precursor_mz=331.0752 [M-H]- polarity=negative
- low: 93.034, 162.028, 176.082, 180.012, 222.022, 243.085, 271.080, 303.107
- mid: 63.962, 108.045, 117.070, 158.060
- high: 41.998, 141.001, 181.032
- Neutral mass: 332.0831
- Deduce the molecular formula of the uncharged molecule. C16H16N2O4S
- Which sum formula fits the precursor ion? C16H15N2O4S-
- Identify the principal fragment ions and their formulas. 181.032 C9H9O2S-, 141.001 C6H5O2S-, 41.998 CNO-
- Proposed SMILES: O=C(NOCc1cccnc1)C1CCS(=O)(=O)c2ccccc21
- MS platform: Orbitrap ID-X
- Energy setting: NCE 30
